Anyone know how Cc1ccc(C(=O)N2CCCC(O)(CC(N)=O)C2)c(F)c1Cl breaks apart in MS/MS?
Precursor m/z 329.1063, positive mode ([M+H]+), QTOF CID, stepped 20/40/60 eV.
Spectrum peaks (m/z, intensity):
171.0018   100; 294.0695   30;
311.0958   24; 143.0069   24;
266.0748   12; 329.1070   11;
107.0297   7; 108.0375   4
Ion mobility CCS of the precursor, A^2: 171.0
